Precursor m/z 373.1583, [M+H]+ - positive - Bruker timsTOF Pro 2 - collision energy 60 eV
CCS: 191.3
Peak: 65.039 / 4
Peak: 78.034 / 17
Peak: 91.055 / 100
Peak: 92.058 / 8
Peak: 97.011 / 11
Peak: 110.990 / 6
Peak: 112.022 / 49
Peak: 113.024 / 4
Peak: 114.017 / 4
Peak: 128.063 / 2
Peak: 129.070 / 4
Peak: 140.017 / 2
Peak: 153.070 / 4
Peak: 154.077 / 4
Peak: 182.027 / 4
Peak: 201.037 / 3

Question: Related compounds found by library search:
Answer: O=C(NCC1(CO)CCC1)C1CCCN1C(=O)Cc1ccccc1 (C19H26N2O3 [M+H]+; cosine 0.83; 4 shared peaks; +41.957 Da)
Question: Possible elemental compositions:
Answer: C20H24N2O3S (+0.7 ppm), C20H21FN2O4 (+6.7 ppm), C13H24F3N4O3P (-7.5 ppm), C10H19F3N8O4 (+7.8 ppm); 94 CHNOPSFCl formulas within 10 ppm
Question: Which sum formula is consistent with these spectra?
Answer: C20H24N2O3S
Question: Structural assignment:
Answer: CC(=O)NCc1ccc(C(=O)N(Cc2ccccc2)CC2(CO)CC2)s1
Question: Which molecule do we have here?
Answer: N-benzyl-5-(acetamidomethyl)-N-{[1-(hydroxymethyl)cyclopropyl]methyl}thiophene-2-carboxamide
